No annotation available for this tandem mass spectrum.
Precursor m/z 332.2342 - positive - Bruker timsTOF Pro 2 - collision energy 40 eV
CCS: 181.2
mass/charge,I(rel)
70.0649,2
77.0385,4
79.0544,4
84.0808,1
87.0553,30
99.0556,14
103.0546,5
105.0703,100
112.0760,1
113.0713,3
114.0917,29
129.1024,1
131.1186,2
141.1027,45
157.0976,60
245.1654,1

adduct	[M+H]+
formula	C19H29N3O2
smiles	CC(c1ccccc1)N(CC1CC1)C(=O)NCCN1CCOCC1
